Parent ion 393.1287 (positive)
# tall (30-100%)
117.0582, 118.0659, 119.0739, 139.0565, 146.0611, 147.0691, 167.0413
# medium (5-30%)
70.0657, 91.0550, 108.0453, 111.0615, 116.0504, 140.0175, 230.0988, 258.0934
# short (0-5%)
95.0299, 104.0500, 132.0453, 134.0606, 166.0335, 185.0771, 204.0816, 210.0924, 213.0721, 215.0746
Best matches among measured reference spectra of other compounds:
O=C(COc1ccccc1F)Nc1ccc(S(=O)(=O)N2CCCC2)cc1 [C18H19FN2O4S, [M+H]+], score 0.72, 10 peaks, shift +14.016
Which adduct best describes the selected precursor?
[M+H]+
What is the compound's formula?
C19H21FN2O4S
Peak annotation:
258.0934 C15H13FNO2+, 111.0615 C7H8F+, 70.0657 C4H8N+
What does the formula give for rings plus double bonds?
10
Propose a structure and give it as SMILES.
c1(S(=O)(=O)N(C)C2CC2)ccc(NC(=O)C(C)Oc2cccc(F)c2)cc1
Instrument:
Bruker timsTOF Pro 2
Collision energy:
40 eV
Collision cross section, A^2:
197.6
